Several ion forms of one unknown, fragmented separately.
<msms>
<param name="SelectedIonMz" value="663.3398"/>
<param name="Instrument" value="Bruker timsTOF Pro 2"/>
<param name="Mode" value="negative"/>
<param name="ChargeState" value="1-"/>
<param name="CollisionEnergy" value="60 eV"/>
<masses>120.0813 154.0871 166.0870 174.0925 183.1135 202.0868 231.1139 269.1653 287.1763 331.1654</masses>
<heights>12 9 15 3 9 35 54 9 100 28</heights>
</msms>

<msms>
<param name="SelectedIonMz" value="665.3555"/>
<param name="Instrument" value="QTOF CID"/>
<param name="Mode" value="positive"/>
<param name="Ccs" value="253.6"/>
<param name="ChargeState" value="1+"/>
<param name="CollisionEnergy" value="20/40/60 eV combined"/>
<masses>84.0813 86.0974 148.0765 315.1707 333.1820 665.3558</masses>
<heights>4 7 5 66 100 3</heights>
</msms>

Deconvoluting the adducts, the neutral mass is 332.1735 from 663.3398 as [2M-H]-; 332.1741 from 665.3555 as [2M+H]+.
Composition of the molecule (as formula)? C18H24N2O4. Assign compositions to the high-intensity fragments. from the [2M+H]+ precursor, 333.1820 C18H25N2O4+, 315.1707 C18H23N2O3+, 148.0765 C9H10NO+, 86.0974 C5H12N+, 84.0813 C5H10N+. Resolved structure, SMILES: Cc1cc(C)c(C(=O)O)cc1NC(=O)C1CC(=O)N(CC(C)C)C1.
